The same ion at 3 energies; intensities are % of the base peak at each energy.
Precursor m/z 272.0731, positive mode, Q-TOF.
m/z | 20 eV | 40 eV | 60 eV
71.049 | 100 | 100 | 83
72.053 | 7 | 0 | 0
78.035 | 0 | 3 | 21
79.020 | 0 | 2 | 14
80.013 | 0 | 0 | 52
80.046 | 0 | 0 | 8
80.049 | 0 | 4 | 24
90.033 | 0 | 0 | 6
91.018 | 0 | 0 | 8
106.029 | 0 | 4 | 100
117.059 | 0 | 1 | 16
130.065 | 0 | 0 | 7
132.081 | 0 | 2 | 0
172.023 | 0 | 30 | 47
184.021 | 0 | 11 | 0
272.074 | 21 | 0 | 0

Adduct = [M+H]+
Fragments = 184.021 C8H4F2NO2+, 80.049 C5H6N+, 80.013 C4H2NO+, 71.049 C4H7O+
Formula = C12H11F2NO4
Smiles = O=C(Nc1ccc2c(c1)OC(F)(F)O2)C1CCCO1
